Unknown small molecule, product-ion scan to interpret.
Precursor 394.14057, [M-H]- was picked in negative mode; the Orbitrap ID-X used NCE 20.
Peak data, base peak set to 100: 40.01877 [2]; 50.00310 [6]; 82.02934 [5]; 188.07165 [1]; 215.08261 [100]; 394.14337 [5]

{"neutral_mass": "395.1481", "precursor_ion": "C21H20N3O5-", "fragments": "215.08261 C12H11N2O2-", "formula": "C21H21N3O5", "rdbe": "13", "groups": "amide, methoxy, benzene ring", "smiles": "COc1cc(NC(=O)c2nn(-c3ccc(C)cc3)c(=O)cc2OC)cc(OC)c1"}
